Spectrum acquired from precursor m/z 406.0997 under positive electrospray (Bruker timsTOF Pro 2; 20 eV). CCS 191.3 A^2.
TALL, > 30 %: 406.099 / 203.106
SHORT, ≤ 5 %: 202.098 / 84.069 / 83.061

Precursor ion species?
[M+H]+
Elemental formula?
C19H20ClN3O3S
Major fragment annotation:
84.069 C4H8N2+
Enter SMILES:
Cc1cc(S(=O)(=O)Nc2c(C)n(C)n(-c3ccccc3)c2=O)c(C)cc1Cl
